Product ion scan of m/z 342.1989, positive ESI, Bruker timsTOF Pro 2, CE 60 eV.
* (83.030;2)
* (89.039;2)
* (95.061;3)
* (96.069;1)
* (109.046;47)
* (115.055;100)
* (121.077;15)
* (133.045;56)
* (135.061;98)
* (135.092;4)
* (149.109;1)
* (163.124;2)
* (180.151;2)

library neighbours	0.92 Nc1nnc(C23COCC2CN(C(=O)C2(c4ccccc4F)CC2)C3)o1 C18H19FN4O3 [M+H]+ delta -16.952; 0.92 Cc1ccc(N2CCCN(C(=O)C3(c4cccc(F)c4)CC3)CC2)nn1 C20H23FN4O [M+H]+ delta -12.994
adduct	[M+H]+
candidate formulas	C18H29FNO2P (-1.1 ppm), C22H28ClN (+1.7 ppm), C12H23N9O3 (-2.2 ppm), C20H27N3S (-2.8 ppm), C20H24FN3O (+3.8 ppm); 29 CHNOPSFCl formulas within 10 ppm
formula	C20H24FN3O
fragments	135.061 C9H8F+; 133.045 C9H6F+; 109.046 C7H6F+
rdbe	10
name	1-[1-(4-fluorophenyl)cyclopropanecarbonyl]-3-[(1-methyl-1H-imidazol-2-yl)methyl]piperidine
smiles	c1cc(F)ccc1C1(C(=O)N2CCCC(Cc3nccn3C)C2)CC1
